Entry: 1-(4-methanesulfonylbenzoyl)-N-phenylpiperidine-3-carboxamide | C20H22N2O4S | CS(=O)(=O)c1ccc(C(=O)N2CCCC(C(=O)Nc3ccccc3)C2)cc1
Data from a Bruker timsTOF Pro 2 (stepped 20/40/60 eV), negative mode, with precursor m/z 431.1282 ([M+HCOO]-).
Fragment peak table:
mz,intensity
78.987,4
92.050,12
110.060,2
155.017,16
186.093,7
198.023,15
292.066,11
385.124,100
